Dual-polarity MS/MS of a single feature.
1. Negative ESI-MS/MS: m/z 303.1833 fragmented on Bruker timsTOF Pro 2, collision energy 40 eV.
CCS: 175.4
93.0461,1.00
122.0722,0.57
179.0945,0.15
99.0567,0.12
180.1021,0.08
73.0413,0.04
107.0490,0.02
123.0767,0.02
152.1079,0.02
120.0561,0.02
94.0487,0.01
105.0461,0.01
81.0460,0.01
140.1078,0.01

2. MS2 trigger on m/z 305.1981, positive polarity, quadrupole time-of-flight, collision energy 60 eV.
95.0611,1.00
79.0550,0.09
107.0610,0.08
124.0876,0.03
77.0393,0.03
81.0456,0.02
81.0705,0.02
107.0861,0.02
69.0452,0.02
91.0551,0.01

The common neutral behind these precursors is 304.1906 from 303.1833 as [M-H]-, 304.1908 from 305.1981 as [M+H]+.
Predicted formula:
C16H24N4O2
Determine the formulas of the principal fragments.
from the [M+H]+ precursor, 107.0610 C6H7N2+, 95.0611 C5H7N2+, 79.0550 C6H7+
Give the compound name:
3-cyclopentyl-N-{2-[3-(1H-imidazol-2-yl)azetidin-1-yl]-2-oxoethyl}propanamide
Enter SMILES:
O=C(CCC1CCCC1)NCC(=O)N1CC(c2ncc[nH]2)C1
